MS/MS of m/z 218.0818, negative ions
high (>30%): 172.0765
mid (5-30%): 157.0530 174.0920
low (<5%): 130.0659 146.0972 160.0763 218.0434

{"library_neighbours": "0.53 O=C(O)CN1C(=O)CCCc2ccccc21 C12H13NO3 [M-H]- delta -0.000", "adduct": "[M-H]-", "candidate_formulas": "C10H15F2NS (-1.1 ppm), C7H14ClN5O (+1.8 ppm), C12H13NO3 (-2.1 ppm), C6H14N5O2P (+2.6 ppm); 5 CHNOPSFCl formulas within 5 ppm", "formula": "C12H13NO3", "fragments": "174.0920 C11H12NO-, 172.0765 C11H10NO-, 157.0530 C10H7NO-, 146.0972 C10H12N-", "smiles": "CN1C(=O)CC(C)(C(=O)O)c2ccccc21", "instrument": "Orbitrap ID-X", "collision_energy": "stepped or merged NCE 15/20/60"}
